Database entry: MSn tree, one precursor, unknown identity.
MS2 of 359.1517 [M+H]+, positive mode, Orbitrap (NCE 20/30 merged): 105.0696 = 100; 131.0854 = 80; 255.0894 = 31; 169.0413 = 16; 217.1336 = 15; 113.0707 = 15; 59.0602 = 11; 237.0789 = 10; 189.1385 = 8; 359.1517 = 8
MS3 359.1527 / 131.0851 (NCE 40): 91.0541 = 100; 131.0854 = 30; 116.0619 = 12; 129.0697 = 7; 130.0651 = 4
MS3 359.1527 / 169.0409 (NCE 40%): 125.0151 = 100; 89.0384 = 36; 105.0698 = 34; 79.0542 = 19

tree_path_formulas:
C20H24ClN2O2+, minus C10H13ClN2O2 gives C10H11+
C20H24ClN2O2+, minus C11H14N2O gives C9H10ClO+
So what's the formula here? C20H23ClN2O2
Connectivity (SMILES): c1cc(Cl)c(C)cc1OC(C)C(=O)NN=CCC(C)c1ccccc1
